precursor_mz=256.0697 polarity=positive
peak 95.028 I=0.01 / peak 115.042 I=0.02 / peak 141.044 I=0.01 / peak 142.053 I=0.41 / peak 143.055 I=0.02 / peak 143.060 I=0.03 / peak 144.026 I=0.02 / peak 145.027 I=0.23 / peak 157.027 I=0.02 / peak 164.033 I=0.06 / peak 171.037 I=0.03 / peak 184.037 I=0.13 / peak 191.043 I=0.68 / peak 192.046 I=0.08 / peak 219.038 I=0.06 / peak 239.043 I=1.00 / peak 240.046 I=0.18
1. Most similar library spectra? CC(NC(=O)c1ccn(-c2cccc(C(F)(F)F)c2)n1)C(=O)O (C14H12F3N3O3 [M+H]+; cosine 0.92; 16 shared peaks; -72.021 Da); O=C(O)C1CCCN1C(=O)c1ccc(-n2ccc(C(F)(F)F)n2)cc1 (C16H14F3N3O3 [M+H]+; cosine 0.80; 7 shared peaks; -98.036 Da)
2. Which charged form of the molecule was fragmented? [M+H]+
3. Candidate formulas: C7H14ClN3O5 (+0.9 ppm), C11H8F3N3O (+1.9 ppm), C9H13F3NO2P (-4.6 ppm), C8H9N5O5 (+8.1 ppm); 21 CHNOPSFCl formulas within 10 ppm
4. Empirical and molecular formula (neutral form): C11H8F3N3O
5. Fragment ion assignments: 239.043 C11H6F3N2O+, 145.027 C7H4F3+, 142.053 C9H6N2+
6. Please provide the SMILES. NC(=O)c1ccn(-c2cccc(C(F)(F)F)c2)n1
7. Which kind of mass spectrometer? Bruker timsTOF Pro 2
8. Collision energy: 40 eV
9. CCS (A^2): 155.1
